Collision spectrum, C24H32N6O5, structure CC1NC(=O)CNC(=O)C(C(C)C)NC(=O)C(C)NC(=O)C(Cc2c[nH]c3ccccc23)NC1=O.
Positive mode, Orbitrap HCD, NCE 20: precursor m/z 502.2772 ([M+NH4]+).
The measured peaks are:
159.092 <140>[C10H11N2+] 228.135 <123> 230.129 <45> 258.124 <313> 271.177 <72> 299.172 <804> 312.171 <77> 315.146 <51> 329.161 <86> 369.192 <127> 383.208 <48> 386.182 <355> 414.214 <110> 440.229 <204> 457.256 <900>[C23H33N6O4+] 485.250 <999>[C24H33N6O5+]
